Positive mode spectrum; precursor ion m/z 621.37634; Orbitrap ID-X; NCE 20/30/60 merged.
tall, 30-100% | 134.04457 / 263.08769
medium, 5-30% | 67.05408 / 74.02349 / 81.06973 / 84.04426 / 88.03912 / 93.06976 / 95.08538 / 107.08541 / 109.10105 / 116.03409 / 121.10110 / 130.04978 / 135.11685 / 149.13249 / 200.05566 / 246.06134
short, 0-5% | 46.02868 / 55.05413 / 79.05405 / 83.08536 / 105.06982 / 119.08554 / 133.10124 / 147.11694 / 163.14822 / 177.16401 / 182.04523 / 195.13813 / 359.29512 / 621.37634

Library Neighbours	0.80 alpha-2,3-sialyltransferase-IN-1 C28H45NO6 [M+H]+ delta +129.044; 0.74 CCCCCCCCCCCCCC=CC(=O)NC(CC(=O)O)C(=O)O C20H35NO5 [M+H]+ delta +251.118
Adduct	[M+H]+
Formula	C33H52N2O9
Fragments	263.08769 C9H15N2O7+, 134.04457 C4H8NO4+, 88.03912 C3H6NO2+
Smiles	CC(CCC(=O)O)C1CCC2C3CCC4CC(OC(=O)C(CC(=O)O)NC(=O)CCC(N)C(=O)O)CCC4(C)C3CCC12C
Name	GSTO-IN-2
